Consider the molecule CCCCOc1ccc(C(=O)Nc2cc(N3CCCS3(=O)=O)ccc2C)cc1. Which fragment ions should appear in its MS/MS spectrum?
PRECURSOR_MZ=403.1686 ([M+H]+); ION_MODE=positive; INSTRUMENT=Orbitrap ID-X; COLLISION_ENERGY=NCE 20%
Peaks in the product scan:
STRONG: 403.168 [C21H27N2O4S+]
MEDIUM: 177.090 [C11H13O2+] 253.064 [C11H13N2O3S+]
WEAK: 151.111 [C10H15O+] 161.071 [C9H9N2O+] 347.104 [C17H19N2O4S+]
